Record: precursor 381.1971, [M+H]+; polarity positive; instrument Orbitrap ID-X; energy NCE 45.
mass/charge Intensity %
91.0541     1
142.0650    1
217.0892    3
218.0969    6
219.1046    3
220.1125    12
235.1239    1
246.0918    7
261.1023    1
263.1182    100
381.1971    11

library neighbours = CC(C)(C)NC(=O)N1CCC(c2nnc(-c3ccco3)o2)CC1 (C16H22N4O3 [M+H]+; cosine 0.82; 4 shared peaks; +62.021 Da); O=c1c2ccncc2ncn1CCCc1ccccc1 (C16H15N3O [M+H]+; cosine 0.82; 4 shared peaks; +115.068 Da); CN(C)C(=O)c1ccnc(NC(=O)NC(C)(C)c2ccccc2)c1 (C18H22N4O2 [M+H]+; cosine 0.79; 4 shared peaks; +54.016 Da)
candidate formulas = C14H27F2N6O2P (-0.8 ppm), C20H29ClF4 (+1.1 ppm), C26H24N2O (+2.5 ppm); 33 CHNOPSFCl formulas within 5 ppm
formula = C26H24N2O
smiles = CCC(NC(=O)c1c(C)c(-c2ccccc2)nc2ccccc12)c1ccccc1
